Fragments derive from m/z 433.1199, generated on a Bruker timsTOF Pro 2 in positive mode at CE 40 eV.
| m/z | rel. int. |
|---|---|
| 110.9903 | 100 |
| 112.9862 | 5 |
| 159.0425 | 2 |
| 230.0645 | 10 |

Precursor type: [M+H]+
Identify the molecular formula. C22H19F3N2O2S
Determine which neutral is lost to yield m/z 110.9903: C17H17F3N2O
Which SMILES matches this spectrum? O=C(NC(Cc1ccccc1)C(=O)NCc1cccc(C(F)(F)F)c1)c1cccs1
